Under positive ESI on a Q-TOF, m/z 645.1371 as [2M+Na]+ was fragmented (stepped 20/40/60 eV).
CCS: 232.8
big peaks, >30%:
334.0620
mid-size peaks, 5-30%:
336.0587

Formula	C16H13N3O2S
